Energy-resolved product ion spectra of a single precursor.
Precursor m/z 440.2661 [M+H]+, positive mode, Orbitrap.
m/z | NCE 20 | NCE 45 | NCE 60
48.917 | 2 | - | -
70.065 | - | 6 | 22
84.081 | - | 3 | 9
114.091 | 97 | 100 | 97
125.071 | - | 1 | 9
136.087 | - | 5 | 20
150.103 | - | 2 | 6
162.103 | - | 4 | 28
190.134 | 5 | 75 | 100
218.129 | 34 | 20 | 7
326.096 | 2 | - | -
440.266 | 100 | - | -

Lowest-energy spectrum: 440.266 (C24H34N5O3+) on top. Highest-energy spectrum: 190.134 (C11H16N3+) on top.
Which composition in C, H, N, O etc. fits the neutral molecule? C24H33N5O3. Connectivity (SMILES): Cc1cc(C)nc(N2CCCC(C(=O)Nc3ccccc3OCCN3CCOCC3)C2)n1. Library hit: EiM08-38574.
